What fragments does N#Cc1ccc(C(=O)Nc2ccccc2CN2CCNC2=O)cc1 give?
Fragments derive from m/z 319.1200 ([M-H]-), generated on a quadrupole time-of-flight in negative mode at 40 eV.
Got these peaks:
102.0347 999
248.0833 188
276.1139 184
246.0684 62
145.0387 52
107.0160 45
230.0701 45
117.0442 36
274.0987 33
258.1009 32
221.0736 32
159.0559 25
CCS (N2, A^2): 177.3
